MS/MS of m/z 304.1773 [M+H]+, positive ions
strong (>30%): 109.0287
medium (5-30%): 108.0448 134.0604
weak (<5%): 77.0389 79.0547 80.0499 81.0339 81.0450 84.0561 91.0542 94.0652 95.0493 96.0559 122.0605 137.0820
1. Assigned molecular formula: C15H21N5O2
2. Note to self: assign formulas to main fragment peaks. 134.0604 C8H8NO+, 109.0287 C6H5O2+, 108.0448 C6H6NO+
3. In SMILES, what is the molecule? Cc1cocc1C(=O)N1Cc2nnc(C)n2CC1CN(C)C
4. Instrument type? Bruker timsTOF Pro 2
5. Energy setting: 60 eV
6. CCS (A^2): 174.2
